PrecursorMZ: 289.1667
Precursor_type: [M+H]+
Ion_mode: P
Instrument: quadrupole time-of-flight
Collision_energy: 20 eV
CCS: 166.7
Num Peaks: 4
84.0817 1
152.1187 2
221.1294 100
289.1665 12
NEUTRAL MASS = 288.1586
FORMULA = C15H20N4O2
PRECURSOR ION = C15H21N4O2+
FRAGMENTS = 221.1294 C12H17N2O2+
RDBE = 8
SMILES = Cc1noc(C)c1CC(=O)N1CCCC1Cn1cccn1
